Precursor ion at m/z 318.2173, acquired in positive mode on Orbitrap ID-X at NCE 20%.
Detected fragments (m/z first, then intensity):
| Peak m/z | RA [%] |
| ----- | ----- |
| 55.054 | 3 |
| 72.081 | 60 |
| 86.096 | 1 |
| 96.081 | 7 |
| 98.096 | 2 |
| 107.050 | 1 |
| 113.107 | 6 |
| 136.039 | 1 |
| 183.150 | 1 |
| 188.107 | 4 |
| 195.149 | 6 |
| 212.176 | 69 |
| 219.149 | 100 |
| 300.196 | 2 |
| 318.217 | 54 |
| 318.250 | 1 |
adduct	[M+H]+
formula	C18H27N3O2
smiles	CC(C)C(N)C(=O)N1CCC2(CC1)CNCc1ccccc1O2
